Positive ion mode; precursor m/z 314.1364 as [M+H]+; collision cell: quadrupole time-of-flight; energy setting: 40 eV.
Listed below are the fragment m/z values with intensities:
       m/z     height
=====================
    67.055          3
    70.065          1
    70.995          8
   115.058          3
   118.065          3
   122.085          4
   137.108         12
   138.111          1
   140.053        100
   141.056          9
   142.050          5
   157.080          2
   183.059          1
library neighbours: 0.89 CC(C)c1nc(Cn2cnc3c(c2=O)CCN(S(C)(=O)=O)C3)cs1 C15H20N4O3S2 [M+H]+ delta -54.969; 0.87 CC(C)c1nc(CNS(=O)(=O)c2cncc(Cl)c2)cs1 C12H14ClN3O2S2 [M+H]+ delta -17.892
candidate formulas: C8H21Cl2N9 (-1.8 ppm), C14H23N3OS2 (+2.8 ppm), C8H17F2N7O4 (-6.0 ppm), C11H25ClN3O3P (-9.8 ppm); 38 CHNOPSFCl formulas within 10 ppm
formula: C14H23N3OS2
precursor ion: C14H24N3OS2+
smiles: CSC1CCC(NC(=O)NCc2csc(C(C)C)n2)C1
